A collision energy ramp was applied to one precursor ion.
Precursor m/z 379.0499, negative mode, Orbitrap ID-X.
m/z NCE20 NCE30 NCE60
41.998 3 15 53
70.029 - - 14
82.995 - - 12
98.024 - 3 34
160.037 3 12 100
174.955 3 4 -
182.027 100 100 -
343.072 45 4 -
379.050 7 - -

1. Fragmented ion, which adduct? [M+Cl]-
2. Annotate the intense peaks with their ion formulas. 343.072 C15H14F3N2O2S-, 98.024 C4H4NO2-, 70.029 C3H4NO-, 41.998 CNO-
3. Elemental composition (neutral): C15H15F3N2O2S
4. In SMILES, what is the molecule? CC(O)(CNC(=O)Nc1cccc(C(F)(F)F)c1)c1cccs1
